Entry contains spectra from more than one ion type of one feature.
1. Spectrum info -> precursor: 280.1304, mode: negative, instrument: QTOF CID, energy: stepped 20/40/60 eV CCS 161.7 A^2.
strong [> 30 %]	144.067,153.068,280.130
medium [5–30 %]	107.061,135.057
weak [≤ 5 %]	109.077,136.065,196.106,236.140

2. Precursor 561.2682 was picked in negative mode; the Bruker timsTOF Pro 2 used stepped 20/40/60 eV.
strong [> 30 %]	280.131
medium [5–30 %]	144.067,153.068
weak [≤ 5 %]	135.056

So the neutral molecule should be 281.1377 from 280.1304 as [M-H]-; 281.1377 from 561.2682 as [2M-H]-.
Formula	C13H19N3O4
Fragments	from the [M-H]- precursor, 236.140 C12H18N3O2-; 144.067 C6H10NO3-; 135.057 C7H7N2O-; 107.061 C6H7N2-
Smiles	C(C(=O)O)C1CN(C(=O)Cc2c(C)n[nH]c2C)CCO1
